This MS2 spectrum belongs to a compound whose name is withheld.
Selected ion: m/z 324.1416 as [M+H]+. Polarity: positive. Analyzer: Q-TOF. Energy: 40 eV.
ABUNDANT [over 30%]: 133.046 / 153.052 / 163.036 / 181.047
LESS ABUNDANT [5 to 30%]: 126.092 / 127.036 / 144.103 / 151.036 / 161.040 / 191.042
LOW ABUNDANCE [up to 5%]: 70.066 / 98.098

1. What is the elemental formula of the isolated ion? C17H20F2NO3+
2. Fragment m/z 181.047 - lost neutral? C7H13NO2
3. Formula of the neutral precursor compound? C17H19F2NO3
4. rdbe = 8
5. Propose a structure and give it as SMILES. CC(CN(C(=O)C1CC1c1cccc(F)c1F)C1CC1)C(=O)O
